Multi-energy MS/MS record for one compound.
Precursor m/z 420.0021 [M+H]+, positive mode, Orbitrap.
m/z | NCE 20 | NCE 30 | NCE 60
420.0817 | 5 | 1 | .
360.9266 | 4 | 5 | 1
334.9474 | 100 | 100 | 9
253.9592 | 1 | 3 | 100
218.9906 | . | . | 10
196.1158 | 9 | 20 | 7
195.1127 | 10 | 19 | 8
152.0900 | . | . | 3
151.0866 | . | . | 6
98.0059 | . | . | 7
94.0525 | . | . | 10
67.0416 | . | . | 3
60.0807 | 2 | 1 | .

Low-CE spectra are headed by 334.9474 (C11H9Cl2N2O2S2+); high-CE spectra are headed by 253.9592 (C11H6Cl2NS+).
Key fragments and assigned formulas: 334.9474 C11H9Cl2N2O2S2+, 253.9592 C11H6Cl2NS+. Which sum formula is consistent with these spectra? C15H15Cl2N3O3S2. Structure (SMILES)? CCCNC(=O)NS(=O)(=O)c1cnccc1Sc1ccc(Cl)c(Cl)c1.
